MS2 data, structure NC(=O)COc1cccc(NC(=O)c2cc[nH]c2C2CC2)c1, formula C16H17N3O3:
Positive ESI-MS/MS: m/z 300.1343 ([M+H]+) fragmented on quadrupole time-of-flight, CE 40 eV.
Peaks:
abundant [>30%]: [106.066 [C7H8N+], 134.060 [C8H8NO+]]
less abundant [5-30%]: [77.039 [C6H5+], 79.055 [C6H7+], 80.051 [C5H6N+], 92.050 [C6H6N+], 110.060 [C6H8NO+], 122.060 [C7H8NO+]]
low abundance [<5%]: [94.066 [C6H8N+], 108.081 [C7H10N+], 148.040 [C8H6NO2+], 150.055 [C8H8NO2+]]
CCS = 169.9
